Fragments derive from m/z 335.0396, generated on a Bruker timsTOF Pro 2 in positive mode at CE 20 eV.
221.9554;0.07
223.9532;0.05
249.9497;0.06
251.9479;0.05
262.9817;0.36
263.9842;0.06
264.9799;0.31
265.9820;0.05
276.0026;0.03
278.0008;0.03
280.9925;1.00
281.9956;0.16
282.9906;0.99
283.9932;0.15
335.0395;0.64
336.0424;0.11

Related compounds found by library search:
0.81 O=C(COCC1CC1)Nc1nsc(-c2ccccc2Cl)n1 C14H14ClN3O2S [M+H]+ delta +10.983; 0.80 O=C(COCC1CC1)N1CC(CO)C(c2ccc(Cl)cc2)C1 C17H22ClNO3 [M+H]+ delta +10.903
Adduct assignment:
[M+H]+
Monoisotopic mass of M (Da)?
334.0317
Empirical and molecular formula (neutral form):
C15H15BrN2O2
Write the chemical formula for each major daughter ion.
280.9925 C11H10BrN2O2+, 262.9817 C11H8BrN2O+, 221.9554 C9H5BrNO+
Substructures:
amide, benzene ring, pyridine, aryl bromide
Any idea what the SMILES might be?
CN(CC1CC1)C(=O)c1cc(=O)c2cc(Br)ccc2[nH]1
